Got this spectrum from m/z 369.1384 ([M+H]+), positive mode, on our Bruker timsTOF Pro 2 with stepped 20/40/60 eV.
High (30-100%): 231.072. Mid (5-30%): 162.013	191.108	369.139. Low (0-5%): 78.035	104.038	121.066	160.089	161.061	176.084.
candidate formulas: C19H20N4O2S (+1.2 ppm), C14H20F4N4OS (+4.7 ppm), C15H23ClF6O (-8.3 ppm); 103 CHNOPSFCl formulas within 10 ppm
formula: C19H20N4O2S
fragments: 231.072 C11H11N4S+, 191.108 C12H15O2+, 162.013 C7H4N3S+, 161.061 C10H9O2+, 121.066 C8H9O+
smiles: COc1ccc(C2CCCN2c2nnc(-c3ccccn3)s2)c(OC)c1
